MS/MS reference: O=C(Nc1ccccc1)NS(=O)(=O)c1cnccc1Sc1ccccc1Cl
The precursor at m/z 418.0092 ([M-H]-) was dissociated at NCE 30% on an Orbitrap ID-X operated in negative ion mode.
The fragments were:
tall (>30%):
262.995 [C11H7N2O2S2-]
medium (5-30%):
199.033 298.972 [C11H8ClN2O2S2-]
short (<5%):
172.961
